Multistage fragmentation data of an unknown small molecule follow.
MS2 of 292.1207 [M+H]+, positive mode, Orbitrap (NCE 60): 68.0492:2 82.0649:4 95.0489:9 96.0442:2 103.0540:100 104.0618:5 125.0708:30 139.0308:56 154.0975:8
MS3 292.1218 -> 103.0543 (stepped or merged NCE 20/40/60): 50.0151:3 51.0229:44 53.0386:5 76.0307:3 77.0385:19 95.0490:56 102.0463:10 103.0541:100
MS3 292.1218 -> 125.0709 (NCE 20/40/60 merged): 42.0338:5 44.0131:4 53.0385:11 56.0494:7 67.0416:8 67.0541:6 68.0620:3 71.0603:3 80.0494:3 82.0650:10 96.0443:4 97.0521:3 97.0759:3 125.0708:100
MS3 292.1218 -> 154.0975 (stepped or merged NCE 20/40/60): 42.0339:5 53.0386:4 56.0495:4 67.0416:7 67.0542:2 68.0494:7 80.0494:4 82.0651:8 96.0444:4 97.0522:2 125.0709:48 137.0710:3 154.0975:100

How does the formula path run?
C15H19ClN3O+ -(C7H12ClN3O)-> C8H7+
C15H19ClN3O+ -(C9H10ClN)-> C6H9N2O+
C15H19ClN3O+ -(C8H7Cl)-> C7H12N3O+
FORMULA: C15H18ClN3O
SMILES: CC(c1ccc(Cl)cc1)N1CCc2c(n(C)[nH]c2=O)C1
